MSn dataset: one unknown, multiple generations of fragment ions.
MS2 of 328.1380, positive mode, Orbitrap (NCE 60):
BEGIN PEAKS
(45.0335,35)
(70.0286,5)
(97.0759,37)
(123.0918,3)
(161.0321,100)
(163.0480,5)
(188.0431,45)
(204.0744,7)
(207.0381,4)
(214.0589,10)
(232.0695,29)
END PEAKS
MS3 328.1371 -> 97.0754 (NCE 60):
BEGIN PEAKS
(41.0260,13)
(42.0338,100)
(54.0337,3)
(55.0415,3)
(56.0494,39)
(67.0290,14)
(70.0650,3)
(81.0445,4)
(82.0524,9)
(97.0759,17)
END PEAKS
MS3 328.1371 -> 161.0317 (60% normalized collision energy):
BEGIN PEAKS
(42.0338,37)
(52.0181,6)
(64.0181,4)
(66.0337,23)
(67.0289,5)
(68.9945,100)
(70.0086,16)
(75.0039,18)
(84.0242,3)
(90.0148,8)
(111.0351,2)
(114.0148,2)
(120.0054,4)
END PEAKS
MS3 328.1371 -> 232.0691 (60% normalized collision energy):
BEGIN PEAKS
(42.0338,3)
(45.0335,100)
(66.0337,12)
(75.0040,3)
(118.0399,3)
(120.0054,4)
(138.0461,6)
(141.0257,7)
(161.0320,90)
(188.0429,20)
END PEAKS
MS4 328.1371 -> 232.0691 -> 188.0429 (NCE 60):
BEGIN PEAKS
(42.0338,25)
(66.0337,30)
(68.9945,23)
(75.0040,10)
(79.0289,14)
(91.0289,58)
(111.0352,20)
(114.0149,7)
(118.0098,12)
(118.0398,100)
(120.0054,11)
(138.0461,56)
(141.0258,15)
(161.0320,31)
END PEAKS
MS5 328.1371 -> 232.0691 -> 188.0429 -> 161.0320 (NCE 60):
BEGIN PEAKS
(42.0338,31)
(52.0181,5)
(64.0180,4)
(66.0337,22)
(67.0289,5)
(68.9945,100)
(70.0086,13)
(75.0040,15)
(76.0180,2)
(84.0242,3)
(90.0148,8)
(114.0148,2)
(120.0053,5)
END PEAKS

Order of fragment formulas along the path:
C14H17F3N5O+ -(C9H8F3N3O)-> C5H9N2+
C14H17F3N5O+ -(C8H13N3O)-> C6H4F3N2+
C14H17F3N5O+ -(C5H8N2)-> C9H9F3N3O+ -(C2H4O)-> C7H5F3N3+ -(CHN)-> C6H4F3N2+
{"adduct": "[M+H]+", "formula": "C14H16F3N5O", "smiles": "Cc1cc(C)n(CCNC(=O)c2cc(C(F)(F)F)nc(C)n2)n1"}
